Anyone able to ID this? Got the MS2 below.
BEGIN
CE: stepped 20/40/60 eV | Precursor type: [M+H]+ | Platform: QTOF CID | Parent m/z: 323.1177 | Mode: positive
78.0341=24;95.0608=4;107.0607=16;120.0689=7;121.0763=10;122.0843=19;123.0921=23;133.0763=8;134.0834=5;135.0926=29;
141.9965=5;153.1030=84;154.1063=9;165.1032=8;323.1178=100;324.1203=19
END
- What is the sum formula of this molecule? C14H18N4O3S
- 2D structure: Cn1ccnc1C1OCCC1CNS(=O)(=O)c1cccnc1
